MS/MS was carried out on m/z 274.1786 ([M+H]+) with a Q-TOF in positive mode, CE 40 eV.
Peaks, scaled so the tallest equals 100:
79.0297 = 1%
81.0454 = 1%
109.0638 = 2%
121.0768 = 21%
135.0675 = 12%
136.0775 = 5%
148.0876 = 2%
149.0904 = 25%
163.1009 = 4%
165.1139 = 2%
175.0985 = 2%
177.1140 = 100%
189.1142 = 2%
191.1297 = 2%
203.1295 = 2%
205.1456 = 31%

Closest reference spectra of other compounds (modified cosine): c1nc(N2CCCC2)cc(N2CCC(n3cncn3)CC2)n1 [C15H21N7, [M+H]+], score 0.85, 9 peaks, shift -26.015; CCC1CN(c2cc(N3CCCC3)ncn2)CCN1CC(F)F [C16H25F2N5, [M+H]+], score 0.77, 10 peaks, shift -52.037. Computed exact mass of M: 273.1702. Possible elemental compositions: C12H24ClN5 (-2.6 ppm), C13H19N7 (+4.1 ppm), C17H23NO2 (-5.7 ppm), C12H23N3O4 (+9.0 ppm); 10 CHNOPSFCl formulas within 10 ppm. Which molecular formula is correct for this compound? C13H19N7. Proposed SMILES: c1c(NCCCn2ccnn2)ncnc1N1CCCC1.
